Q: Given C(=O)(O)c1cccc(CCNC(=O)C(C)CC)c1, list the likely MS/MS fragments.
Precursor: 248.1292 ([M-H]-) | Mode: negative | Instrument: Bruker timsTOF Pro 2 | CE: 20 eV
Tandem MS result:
72.045 4
91.055 11
100.077 90
204.139 38
248.129 100
CCS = 166.9
